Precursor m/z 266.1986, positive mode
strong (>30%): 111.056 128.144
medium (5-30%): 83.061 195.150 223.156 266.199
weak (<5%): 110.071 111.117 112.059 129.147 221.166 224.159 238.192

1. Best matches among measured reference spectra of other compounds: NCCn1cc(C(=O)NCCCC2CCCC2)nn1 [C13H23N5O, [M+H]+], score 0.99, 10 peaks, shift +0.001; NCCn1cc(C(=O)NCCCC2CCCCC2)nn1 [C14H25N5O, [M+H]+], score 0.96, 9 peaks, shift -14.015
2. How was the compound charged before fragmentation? [M+H]+
3. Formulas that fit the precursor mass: C10H24FN5O2 (-0.3 ppm), C11H28N3O2P (-2.2 ppm), C13H23N5O (+4.0 ppm), C10H27N5OS (-8.7 ppm); 6 CHNOPSFCl formulas within 10 ppm
4. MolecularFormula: C13H23N5O
5. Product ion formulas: 223.156 C11H19N4O+, 128.144 C8H18N+, 111.117 C8H15+
6. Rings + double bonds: 5
7. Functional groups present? amide; primary amine
8. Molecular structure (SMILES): NCCn1cc(C(=O)NCCC2CCCCC2)nn1
9. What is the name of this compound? 1-(2-aminoethyl)-N-(2-cyclohexylethyl)-1H-1,2,3-triazole-4-carboxamide
10. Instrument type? Bruker timsTOF Pro 2
11. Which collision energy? 20 eV
